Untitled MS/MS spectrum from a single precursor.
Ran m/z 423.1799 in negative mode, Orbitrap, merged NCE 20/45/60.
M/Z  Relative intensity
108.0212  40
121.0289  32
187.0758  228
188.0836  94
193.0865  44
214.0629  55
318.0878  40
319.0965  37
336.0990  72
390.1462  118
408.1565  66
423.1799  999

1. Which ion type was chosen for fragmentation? [M-H]-
2. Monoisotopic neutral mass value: 424.1886
3. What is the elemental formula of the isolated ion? C25H27O6-
4. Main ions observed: 390.1462 C24H22O5-; 188.0836 C12H12O2-; 187.0758 C12H11O2-
5. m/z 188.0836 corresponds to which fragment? C12H12O2-
6. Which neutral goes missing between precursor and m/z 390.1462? CH5O
7. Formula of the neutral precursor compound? C25H28O6
8. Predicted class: Phenylpropanoids and polyketides / Stilbenes
9. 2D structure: c1c2c(cc(O)c1C(=O)Cc1ccc3c(c1OC)C=CC(C)(C)O3)OC(C)(C)C(O)C2
10. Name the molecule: Dihydromunduletone
